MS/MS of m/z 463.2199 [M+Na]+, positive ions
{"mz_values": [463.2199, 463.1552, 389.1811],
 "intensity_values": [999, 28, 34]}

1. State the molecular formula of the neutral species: C25H32N2O5
2. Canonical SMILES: COc1cccc(OCC(=O)Nc2ccc3c(c2)N(CCC(C)C)C(=O)C(C)(C)CO3)c1
3. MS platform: Orbitrap ID-X
4. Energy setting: NCE 20
